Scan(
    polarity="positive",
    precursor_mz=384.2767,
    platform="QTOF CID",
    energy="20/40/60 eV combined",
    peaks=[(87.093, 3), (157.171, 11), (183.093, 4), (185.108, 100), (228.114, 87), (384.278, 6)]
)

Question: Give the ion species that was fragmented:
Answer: [M+H]+
Question: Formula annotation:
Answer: C22H33N5O
Question: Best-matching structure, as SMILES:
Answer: CCC(C)(C)N1CCN(C(=O)NC(Cc2nccn2C)c2ccccc2)CC1
